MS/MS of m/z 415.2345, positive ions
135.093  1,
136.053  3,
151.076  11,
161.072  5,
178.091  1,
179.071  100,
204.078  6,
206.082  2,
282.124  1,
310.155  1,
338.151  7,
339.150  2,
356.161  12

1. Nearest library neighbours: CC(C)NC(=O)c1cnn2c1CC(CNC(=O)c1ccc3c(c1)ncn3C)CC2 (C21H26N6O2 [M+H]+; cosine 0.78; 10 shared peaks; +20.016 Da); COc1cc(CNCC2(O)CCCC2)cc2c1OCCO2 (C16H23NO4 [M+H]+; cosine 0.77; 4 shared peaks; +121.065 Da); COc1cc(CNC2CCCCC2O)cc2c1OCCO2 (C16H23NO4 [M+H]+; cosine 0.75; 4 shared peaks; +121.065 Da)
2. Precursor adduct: [M+H]+
3. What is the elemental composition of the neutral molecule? C22H30N4O4
4. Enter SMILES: COc1cc(C)c(C(=O)NCC2CCn3ncc(C(=O)NC(C)C)c3C2)cc1OC
5. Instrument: Bruker timsTOF Pro 2
6. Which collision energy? 40 eV
7. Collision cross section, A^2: 202.6
